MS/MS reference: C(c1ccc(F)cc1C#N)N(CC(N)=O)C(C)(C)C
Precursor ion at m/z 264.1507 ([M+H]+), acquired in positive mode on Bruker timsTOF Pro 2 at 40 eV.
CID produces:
+++, 30-100%: [134.041 [C8H5FN+]]
++, 5-30%: [163.066 [C9H8FN2+], 191.064]
+, 0-5%: [150.059 [C8H7FN2+]]
Collision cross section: 157.6
